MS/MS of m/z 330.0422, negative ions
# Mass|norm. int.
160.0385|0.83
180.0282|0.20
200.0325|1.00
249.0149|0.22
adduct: [M-H]-
formula: C14H12F3NO3S
smiles: Cc1occc1S(=O)CC(=O)Nc1ccccc1C(F)(F)F
name: 2-[(2-methylfuran-3-yl)sulfinyl]-N-[2-(trifluoromethyl)phenyl]acetamide
instrument: Bruker timsTOF Pro 2
collision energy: stepped 20/40/60 eV
ccs: 163.6
